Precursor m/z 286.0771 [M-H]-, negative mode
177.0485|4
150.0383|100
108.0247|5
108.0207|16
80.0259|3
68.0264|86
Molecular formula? C13H13N5OS. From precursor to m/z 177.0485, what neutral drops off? C4H3N3O. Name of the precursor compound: N-(4,6-dimethyl-1,3-benzothiazol-2-yl)-2-(1H-1,2,4-triazol-1-yl)acetamide. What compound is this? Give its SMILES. C(C(=O)Nc1nc2c(C)cc(C)cc2s1)n1cncn1. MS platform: Bruker timsTOF Pro 2. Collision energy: 60 eV. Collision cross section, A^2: 167.8.
